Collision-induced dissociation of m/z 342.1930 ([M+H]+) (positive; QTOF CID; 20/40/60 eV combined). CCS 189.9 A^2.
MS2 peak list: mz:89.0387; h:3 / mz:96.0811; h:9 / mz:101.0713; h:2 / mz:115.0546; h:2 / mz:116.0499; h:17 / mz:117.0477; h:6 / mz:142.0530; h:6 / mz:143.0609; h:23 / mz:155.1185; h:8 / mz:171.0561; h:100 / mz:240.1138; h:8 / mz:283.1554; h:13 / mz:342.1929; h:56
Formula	C18H23N5O2
Rdbe	10
Smiles	CNC(=O)CN1CCC(NC(=O)c2ccc(-n3cccn3)cc2)CC1
Name	N-{1-[(methylcarbamoyl)methyl]piperidin-4-yl}-4-(1H-pyrazol-1-yl)benzamide
